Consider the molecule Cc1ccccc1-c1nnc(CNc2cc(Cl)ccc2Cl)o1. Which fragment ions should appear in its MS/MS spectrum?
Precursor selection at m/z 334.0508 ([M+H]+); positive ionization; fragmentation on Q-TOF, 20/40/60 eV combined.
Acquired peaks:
91.055 96
102.035 35
111.000 117
119.050 246
138.011 48
139.018 56
145.969 24
161.072 510
173.988 999
334.052 222
